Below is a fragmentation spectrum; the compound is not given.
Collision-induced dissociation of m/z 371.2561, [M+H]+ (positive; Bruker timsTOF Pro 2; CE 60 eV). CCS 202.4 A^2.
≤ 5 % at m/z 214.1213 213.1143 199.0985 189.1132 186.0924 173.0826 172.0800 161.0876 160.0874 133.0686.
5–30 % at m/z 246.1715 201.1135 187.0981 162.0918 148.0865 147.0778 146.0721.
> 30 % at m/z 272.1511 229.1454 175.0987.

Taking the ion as [M+H]+, the neutral mass is 371.2561 - 1.0073 = 370.2488 Da.
For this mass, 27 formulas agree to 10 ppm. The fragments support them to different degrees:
C17H31FN6O2 -1.2 ppm, 60%
C20H30N6O +1.9 ppm, 98%
C18H35N4O2P -2.5 ppm, 72%
C19H34N2O5 +5.5 ppm, 54%
C20H35FN2OS +9.2 ppm, 74%
best_formula=C20H30N6O ppm_error=+1.9 rdbe=9
Annotated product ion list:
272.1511 C14H18N5O+, loss of C6H13N
246.1715 C13H20N5+, loss of C7H11NO
229.1454 C13H17N4+, loss of C7H14N2O
201.1135 C11H13N4+, loss of C9H18N2O
187.0981 C10H11N4+, loss of C10H20N2O
175.0987 C9H11N4+, loss of C11H20N2O
162.0918 C10H12NO+, loss of C10H19N5
148.0865 C8H10N3+, loss of C12H21N3O
146.0721 C8H8N3+, loss of C12H23N3O
Portions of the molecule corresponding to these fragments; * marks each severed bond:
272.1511 *C(=O)NC1CCN(c2ccnc3c2c(C)nn3C)CC1
246.1715 *NC1CCN(c2ccnc3c2c(C)nn3C)CC1
229.1454 *C1CCN(c2ccnc3c2c(C)nn3C)CC1
148.0865 *c1ccnc2c1c(C)nn2C
Note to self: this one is Cc1nn(C)c2nccc(N3CCC(NC(=O)NC4CCCCC4)CC3)c12, C20H30N6O.
